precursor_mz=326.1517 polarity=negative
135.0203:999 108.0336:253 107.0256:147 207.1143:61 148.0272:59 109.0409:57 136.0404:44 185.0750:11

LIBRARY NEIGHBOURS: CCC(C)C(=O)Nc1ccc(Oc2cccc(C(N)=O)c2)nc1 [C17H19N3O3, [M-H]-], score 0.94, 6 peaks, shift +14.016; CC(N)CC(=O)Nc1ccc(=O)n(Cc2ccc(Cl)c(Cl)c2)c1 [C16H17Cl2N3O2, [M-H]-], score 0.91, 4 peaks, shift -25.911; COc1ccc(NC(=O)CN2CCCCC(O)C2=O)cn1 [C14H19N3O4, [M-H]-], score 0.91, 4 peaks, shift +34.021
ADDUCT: [M-H]-
FORMULA: C18H21N3O3
PRECURSOR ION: C18H20N3O3-
SMILES: CC(C)(C)CC(=O)Nc1ccc(Oc2cccc(C(N)=O)c2)nc1
INSTRUMENT: Bruker timsTOF Pro 2
COLLISION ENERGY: 60 eV
CCS: 185.7
